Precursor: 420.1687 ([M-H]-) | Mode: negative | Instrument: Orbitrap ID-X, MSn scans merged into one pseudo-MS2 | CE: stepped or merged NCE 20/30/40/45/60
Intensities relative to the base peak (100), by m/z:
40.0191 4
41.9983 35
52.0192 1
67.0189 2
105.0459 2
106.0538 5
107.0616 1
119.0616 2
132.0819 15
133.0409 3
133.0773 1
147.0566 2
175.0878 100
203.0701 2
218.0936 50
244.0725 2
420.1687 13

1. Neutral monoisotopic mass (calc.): 421.1750
2. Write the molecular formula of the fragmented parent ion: C22H22N5O4-
3. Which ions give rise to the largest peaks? 218.0936 C11H12N3O2-, 175.0878 C10H11N2O-, 41.9983 CNO-
4. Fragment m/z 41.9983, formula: CNO-
5. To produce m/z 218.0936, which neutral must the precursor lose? C11H10N2O2
6. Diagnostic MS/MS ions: 41.9983 = cyanate
7. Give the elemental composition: C22H23N5O4
8. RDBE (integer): 14
9. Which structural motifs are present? lactam; imide; urea; benzene ring
10. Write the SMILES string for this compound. CC1(c2ccc(CNC(=O)Nc3ccc(N4CCCC4=O)cc3)cc2)NC(=O)NC1=O
